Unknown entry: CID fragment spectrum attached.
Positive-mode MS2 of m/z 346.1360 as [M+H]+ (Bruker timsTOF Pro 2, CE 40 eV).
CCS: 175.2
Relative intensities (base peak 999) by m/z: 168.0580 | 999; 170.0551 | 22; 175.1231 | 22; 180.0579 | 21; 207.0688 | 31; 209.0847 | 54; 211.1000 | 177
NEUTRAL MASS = 345.1278
FORMULA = C15H24ClN3O2S
GROUPS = aniline nitrogen; sulfonamide; benzene ring; piperazine; aryl chloride
SMILES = Cc1cccc(Cl)c1N1CCN(S(=O)(=O)N(C)C(C)C)CC1
